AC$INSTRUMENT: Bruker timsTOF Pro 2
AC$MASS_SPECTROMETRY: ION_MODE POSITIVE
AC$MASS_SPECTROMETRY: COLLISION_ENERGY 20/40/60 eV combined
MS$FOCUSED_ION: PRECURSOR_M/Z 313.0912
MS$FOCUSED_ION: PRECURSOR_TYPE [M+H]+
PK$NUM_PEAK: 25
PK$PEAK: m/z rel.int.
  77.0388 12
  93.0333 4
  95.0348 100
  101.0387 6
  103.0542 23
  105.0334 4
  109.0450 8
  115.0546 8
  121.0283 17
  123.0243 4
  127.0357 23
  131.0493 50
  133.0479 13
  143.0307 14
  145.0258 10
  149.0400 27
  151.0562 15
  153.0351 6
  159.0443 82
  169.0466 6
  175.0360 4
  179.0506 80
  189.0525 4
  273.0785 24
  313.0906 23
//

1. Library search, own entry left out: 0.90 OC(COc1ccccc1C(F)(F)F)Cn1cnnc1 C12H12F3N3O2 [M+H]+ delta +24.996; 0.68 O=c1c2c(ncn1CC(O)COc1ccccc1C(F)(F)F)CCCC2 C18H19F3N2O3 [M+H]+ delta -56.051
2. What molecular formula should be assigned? C13H11F3N4O2
3. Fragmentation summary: 273.0785 C13H10FN4O2+; 179.0506 C10H8FO2+; 143.0307 C7H5F2O+; 131.0493 C9H7O+; 127.0357 C7H5F2+; 103.0542 C8H7+; 95.0348 C3H3N4+; 77.0388 C6H5+
4. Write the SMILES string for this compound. N#Cc1ncn(CC(O)COc2ccccc2C(F)(F)F)n1
